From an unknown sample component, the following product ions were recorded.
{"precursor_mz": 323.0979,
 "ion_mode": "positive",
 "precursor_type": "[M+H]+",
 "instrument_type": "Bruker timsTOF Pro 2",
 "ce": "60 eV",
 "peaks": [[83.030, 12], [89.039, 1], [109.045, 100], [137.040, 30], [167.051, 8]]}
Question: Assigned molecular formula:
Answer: C14H15FN4O2S
Question: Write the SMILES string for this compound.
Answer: COC(=O)c1cc(F)ccc1CSc1nnc(N)n1C1CC1
